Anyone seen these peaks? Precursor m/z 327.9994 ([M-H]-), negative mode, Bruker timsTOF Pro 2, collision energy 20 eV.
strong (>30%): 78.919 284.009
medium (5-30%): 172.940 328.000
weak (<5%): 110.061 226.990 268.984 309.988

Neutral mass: 329.0063. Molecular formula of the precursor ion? C13H12BrFNO3-. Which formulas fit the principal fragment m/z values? 284.009 C12H12BrFNO-, 172.940 C6H3BrF-, 78.919 Br-. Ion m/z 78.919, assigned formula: Br-. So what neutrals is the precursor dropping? CO2 (carbon dioxide) to 284.009. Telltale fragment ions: 78.919 = bromide. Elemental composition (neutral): C13H13BrFNO3. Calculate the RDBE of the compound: 7. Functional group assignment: carboxylic acid; amide; benzene ring; aryl fluoride; aryl bromide. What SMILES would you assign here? CN(Cc1cc(Br)ccc1F)C(=O)C1(C(=O)O)CC1.
